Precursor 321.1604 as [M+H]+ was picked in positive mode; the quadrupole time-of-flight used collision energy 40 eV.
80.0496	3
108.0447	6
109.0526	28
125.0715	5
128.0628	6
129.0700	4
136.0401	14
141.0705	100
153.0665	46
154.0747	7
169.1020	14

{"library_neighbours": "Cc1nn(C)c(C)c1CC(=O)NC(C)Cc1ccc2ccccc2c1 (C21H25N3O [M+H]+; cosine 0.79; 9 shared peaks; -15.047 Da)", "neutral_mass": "320.1525", "formula": "C20H20N2O2", "precursor_ion": "C20H21N2O2+", "fragments": "169.1020 C13H13+, 153.0665 C7H9N2O2+, 141.0705 C11H9+, 136.0401 C7H6NO2+, 128.0628 C10H8+, 125.0715 C6H9N2O+, 109.0526 C6H7NO+, 108.0447 C6H6NO+", "smiles": "CC(Cc1ccc2ccccc2c1)NC(=O)c1ccn(C)c(=O)c1"}
